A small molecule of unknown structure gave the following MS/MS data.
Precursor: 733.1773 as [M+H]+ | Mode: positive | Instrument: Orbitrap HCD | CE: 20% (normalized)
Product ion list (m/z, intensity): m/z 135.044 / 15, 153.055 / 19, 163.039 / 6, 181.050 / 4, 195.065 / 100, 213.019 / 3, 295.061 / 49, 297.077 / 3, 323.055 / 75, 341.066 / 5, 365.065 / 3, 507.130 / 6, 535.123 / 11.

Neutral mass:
732.1690
Formula, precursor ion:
C37H33O16+
Fragmentation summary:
323.055 C18H11O6+, 295.061 C17H11O5+, 195.065 C10H11O4+, 153.055 C8H9O3+, 135.044 C8H7O2+
Annotation, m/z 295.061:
C17H11O5+
Loss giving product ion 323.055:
C19H22O10
Substructure-indicative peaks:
163.039 = caffeoyl acylium
Q: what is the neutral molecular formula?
C37H32O16
Rings/DBs:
22
Which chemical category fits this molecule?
Phenylpropanoids and polyketides > 2-arylbenzofuran flavonoids
Which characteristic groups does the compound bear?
carboxylic acid, ester, phenol, methoxy, benzene ring
Exam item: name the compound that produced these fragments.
9'-Methyl lithospermate B
Elucidated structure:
COC(=O)C(Cc1ccc(O)c(O)c1)OC(=O)C=Cc1ccc(O)c2c1C(C(=O)OC(Cc1ccc(O)c(O)c1)C(=O)O)C(c1ccc(O)c(O)c1)O2
